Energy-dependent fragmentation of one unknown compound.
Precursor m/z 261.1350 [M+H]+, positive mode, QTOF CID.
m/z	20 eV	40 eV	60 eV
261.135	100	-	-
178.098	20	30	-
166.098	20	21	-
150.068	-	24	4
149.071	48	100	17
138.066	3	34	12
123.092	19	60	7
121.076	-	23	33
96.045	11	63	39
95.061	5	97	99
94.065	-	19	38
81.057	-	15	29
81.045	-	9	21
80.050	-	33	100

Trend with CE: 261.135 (C13H17N4O2+) dominant early, 80.050 (C5H6N+) dominant late.
Q: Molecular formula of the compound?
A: C13H16N4O2
Q: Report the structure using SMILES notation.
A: Cc1cc(CNC(=O)c2cc(C3CC3)n(C)n2)on1
